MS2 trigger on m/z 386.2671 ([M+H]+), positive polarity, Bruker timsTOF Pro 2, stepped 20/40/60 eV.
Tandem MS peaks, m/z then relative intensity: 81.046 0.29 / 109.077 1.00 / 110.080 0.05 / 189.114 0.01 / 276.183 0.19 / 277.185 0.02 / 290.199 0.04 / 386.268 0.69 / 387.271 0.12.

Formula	C20H31N7O
Smiles	C1CC(N)CN1c1nc(C(=O)N(Cc2cnn(CC)c2)C(C)C)nc(C)c1C
